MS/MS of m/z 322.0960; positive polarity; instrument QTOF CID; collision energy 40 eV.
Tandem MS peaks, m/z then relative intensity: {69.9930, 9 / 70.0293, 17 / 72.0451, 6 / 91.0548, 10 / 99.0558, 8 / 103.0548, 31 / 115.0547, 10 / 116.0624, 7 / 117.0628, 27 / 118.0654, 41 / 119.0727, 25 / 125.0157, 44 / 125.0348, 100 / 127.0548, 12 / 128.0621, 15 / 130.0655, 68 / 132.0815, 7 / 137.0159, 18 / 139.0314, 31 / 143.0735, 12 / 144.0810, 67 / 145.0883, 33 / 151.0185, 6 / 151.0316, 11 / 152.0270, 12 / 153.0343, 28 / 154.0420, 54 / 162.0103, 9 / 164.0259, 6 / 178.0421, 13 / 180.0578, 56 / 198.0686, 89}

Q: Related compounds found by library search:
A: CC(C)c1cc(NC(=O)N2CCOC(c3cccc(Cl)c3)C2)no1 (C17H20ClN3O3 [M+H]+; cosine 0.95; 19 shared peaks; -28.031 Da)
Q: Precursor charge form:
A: [M+H]+
Q: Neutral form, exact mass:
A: 321.0880
Q: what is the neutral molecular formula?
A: C15H16ClN3O3
Q: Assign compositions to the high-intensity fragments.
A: 198.0686 C10H13ClNO+; 180.0578 C10H11ClN+; 154.0420 C8H9ClN+; 144.0810 C10H10N+; 130.0655 C9H8N+; 125.0348 C5H5N2O2+; 125.0157 C7H6Cl+; 118.0654 C8H8N+
Q: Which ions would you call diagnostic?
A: 125.0157 = chlorobenzyl
Q: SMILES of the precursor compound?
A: Cc1cc(NC(=O)N2CCOC(c3ccccc3Cl)C2)no1
